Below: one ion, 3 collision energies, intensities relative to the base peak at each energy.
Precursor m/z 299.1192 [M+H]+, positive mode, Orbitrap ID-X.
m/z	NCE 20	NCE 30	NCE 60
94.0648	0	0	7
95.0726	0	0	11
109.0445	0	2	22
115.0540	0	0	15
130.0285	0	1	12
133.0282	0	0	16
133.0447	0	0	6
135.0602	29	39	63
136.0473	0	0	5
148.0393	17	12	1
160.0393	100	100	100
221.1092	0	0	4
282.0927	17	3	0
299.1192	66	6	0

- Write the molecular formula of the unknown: C17H15FN2O2
- Structure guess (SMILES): c1ccc2c(c1)C(=O)N(CC(N)Cc1cccc(F)c1)C2=O
